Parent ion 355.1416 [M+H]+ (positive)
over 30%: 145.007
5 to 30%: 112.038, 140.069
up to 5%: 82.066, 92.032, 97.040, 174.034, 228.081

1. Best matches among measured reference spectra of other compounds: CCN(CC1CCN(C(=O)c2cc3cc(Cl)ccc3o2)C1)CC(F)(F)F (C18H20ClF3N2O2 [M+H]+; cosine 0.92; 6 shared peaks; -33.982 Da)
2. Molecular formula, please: C13H21F3N4O2S
3. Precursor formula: C13H22F3N4O2S+
4. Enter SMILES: C(F)(F)(F)CN(CC)CC1CCN(S(=O)(=O)c2cnn(C)c2)C1
5. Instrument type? Bruker timsTOF Pro 2
6. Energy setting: 40 eV
7. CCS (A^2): 173.0
